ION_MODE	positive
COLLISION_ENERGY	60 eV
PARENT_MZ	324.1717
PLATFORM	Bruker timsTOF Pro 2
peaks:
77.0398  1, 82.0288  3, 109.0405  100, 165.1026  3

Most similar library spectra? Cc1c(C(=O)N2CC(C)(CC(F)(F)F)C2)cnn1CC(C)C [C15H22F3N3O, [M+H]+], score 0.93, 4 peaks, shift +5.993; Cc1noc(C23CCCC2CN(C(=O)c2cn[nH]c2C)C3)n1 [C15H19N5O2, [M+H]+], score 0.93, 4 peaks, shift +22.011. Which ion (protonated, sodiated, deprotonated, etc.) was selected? [M+H-NH3]+. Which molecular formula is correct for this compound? C19H24N4O2. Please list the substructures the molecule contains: amide, benzene ring, pyrazole. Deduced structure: Cc1c(C(=O)N2Cc3ccccc3CC2C(N)=O)cnn1CC(C)C. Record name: (3S)-2-[5-methyl-1-(2-methylpropyl)-1H-pyrazole-4-carbonyl]-1,2,3,4-tetrahydroisoquinoline-3-carboxamide.
